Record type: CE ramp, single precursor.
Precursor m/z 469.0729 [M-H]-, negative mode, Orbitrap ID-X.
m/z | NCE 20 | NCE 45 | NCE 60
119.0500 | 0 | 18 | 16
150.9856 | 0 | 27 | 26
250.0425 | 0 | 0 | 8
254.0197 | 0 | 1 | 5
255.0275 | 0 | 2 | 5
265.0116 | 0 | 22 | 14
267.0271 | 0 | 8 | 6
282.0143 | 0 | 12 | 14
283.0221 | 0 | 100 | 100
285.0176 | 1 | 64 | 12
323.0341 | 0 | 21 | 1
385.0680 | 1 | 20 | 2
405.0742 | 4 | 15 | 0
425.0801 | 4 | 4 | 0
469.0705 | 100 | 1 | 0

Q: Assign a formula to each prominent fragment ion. 323.0341 C22H8FS-, 285.0176 C19H6FS-, 119.0500 C8H7O-. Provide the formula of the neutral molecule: C25H17F3O4S. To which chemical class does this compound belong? Cinnamic acids. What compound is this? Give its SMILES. c1(F)ccc(-c2sc3cc(O)ccc3c2Oc2ccc(C=CC(=O)O)cc2)c(C(C)(F)F)c1.
